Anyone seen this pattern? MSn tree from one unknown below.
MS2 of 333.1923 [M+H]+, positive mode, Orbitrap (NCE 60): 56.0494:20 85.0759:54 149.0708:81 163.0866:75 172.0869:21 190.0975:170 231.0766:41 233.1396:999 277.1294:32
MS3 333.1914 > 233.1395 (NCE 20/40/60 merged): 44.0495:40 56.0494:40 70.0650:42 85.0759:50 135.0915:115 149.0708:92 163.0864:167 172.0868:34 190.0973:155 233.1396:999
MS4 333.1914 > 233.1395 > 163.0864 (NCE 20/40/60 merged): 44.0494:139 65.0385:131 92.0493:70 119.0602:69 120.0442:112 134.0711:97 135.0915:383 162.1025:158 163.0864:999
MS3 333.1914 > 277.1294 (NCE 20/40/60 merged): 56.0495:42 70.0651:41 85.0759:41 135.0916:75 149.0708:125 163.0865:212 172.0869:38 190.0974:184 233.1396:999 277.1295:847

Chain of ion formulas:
C17H25N4O3+ -(C5H8O2)-> C12H17N4O+
C17H25N4O3+ -(C4H8)-> C13H17N4O3+
Formula: C17H24N4O3
Smiles: CC1CC(=O)c2ncnc(N3CCN(C(=O)OC(C)(C)C)CC3)c21
